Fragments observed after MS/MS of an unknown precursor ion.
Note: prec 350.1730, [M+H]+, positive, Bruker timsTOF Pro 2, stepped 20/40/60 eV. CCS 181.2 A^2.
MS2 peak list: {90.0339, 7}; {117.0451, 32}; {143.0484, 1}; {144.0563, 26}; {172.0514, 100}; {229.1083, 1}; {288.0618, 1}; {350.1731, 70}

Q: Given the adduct [M+H]+, what is the neutral mass? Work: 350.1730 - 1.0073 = 349.1657 Da.
Elemental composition C18H19N7O (+1.8 ppm, RDBE 13), picked from 49 formulas within 10 ppm.
The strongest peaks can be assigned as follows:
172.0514 C9H6N3O+, loss of C9H14N4
144.0563 C8H6N3+, loss of C10H14N4O
117.0451 C7H5N2+, loss of C11H15N5O
90.0339 C6H4N+, loss of C12H16N6O
Portions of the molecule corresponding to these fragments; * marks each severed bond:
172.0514 *C(=O)c1ccc(-n2cccn2)nc1
144.0563 *c1ccc(-n2cccn2)nc1
Output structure O=C(c1ccc(-n2cccn2)nc1)N1CCCN(c2cccnn2)CC1, formula C18H19N7O.
